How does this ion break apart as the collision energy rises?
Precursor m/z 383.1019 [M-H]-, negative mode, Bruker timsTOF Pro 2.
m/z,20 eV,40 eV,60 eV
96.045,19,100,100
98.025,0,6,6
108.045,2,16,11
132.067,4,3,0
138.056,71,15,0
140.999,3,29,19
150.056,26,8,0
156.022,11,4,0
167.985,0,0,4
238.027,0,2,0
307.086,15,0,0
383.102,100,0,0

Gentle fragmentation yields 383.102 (C17H20ClN2O6-) as the main ion, while stronger fragmentation makes 96.045 (C5H6NO-) the main ion.
Formula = C17H21ClN2O6
Smiles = COCC(C)(NC(=O)C1CC(=O)N(c2cc(Cl)ccc2OC)C1)C(=O)O
